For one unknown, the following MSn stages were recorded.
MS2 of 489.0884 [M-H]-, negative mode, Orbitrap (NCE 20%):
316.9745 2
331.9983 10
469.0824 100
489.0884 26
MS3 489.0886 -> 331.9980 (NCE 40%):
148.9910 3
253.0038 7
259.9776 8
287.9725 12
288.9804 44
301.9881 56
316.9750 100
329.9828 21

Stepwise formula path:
C23H20Cl2FN4O3- -(C8H12FNO)-> C15H8Cl2N3O2-
Which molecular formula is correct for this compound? C23H21Cl2FN4O3
What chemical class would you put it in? Benzodiazines
Top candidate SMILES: C=CC(=O)N1CCC(Oc2cc3c(Nc4ccc(Cl)c(Cl)c4F)ncnc3cc2OC)CC1
Compound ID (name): Poziotinib
